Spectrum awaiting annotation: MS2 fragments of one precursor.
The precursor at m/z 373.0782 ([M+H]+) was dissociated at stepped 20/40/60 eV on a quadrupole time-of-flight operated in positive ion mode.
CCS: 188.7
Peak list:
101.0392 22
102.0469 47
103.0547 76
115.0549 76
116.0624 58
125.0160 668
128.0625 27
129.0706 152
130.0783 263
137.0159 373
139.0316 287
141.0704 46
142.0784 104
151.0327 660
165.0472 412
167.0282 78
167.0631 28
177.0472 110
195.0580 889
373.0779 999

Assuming [M+H]+, what neutral mass results? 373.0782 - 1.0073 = 372.0709 Da.
formula_candidates=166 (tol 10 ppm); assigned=C19H17ClN2O2S; error=+2.7 ppm; rdbe=12
Interpreting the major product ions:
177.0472 C11H10Cl+, loss of C8H8N2O2S
165.0472 C10H10Cl+, loss of C9H8N2O2S
151.0327 C7H7N2S+, loss of C12H11ClO2
142.0784 C11H10+, loss of C8H8ClN2O2S
139.0316 C8H8Cl+, loss of C11H10N2O2S
137.0159 C8H6Cl+, loss of C11H12N2O2S
130.0783 C10H10+, loss of C9H8ClN2O2S
129.0706 C10H9+, loss of C9H9ClN2O2S
125.0160 C7H6Cl+, loss of C12H12N2O2S; chlorobenzyl
Conclusion: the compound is O=C(Nc1nc2ccccc2s1)C1(c2ccc(Cl)cc2)CCOCC1, formula C19H17ClN2O2S.
